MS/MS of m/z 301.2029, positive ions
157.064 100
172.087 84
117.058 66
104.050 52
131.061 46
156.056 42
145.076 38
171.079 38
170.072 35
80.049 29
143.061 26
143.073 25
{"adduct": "[M+H]+", "neutral_mass": "300.1950", "formula": "C17H24N4O", "fragments": "172.087 C10H10N3+; 170.072 C10H8N3+; 156.056 C9H6N3+; 143.061 C9H7N2+; 80.049 C5H6N+", "rdbe": "8", "smiles": "C1(O)(CNCc2cn(C)nc2-c2ccncc2)CCCCC1", "name": "1-[({[1-methyl-3-(pyridin-4-yl)-1H-pyrazol-4-yl]methyl}amino)methyl]cyclohexan-1-ol", "instrument": "Bruker timsTOF Pro 2", "collision_energy": "60 eV", "ccs": "175.8"}
